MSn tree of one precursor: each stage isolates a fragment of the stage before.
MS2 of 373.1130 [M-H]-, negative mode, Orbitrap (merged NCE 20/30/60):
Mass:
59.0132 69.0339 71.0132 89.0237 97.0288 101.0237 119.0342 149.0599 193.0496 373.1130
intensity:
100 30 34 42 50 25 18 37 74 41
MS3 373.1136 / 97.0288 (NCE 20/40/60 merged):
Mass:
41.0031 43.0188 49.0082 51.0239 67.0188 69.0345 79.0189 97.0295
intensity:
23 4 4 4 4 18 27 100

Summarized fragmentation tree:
C16H21O10-, minus C11H16O8 gives C5H5O2-
Empirical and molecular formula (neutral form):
C16H22O10
What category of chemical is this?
Organic oxygen compounds > Organooxygen compounds
Report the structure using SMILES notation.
C=CC1C(OC2OC(CO)C(O)C(O)C2O)OC=C2C(=O)OC(O)CC21
Compound:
Secologanic acid
